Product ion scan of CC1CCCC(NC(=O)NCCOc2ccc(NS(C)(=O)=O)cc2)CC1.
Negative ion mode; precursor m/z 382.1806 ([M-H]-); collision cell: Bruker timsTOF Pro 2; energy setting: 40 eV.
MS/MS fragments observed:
185.0152	100
78.9866	18
169.9921	7
106.0300	2
CCS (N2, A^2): 188.2
